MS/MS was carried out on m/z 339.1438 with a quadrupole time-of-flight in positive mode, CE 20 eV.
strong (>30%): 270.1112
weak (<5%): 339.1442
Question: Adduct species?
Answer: [M+H]+
Question: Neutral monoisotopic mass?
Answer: 338.1354
Question: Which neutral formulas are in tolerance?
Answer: C16H17F3N4O (+3.2 ppm), C16H25F3S2 (+4.6 ppm), C13H26N2O4S2 (+9.2 ppm); 55 CHNOPSFCl formulas within 10 ppm
Question: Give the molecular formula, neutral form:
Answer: C16H17F3N4O
Question: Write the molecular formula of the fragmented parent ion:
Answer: C16H18F3N4O+
Question: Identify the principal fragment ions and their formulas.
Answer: 270.1112 C14H15F3NO+
Question: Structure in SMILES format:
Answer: O=C(Cc1ccc(C(F)(F)F)cc1)N1CCCC1Cn1ccnn1
